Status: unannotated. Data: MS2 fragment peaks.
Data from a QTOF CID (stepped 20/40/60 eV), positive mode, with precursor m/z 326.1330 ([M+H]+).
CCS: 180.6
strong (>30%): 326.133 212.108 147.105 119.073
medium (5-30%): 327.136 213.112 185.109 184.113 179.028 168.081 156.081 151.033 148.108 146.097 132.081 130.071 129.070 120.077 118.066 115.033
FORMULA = C18H19N3OS
SMILES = Cc1csc2nc(CNc3cccc4c3CCCC4)cc(=O)n12
